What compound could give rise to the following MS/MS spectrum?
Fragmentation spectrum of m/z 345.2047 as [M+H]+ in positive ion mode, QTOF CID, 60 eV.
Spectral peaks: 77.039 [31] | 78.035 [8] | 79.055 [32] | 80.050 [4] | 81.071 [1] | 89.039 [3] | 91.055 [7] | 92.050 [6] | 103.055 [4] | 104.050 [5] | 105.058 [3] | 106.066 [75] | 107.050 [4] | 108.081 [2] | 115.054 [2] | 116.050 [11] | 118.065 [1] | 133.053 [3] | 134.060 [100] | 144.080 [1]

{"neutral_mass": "344.1961", "precursor_ion": "C17H25N6O2+", "fragments": "134.060 C8H8NO+; 116.050 C8H6N+; 106.066 C7H8N+; 79.055 C6H7+; 77.039 C6H5+", "diagnostic_ions": "91.055 = benzyl/tropylium, 77.039 = phenyl", "formula": "C17H24N6O2", "rdbe": "9", "groups": "amide; methoxy; aniline nitrogen; benzene ring", "smiles": "COC1(C)CCCN(c2nnnn2Cc2cccc(C(N)=O)c2)CC1"}
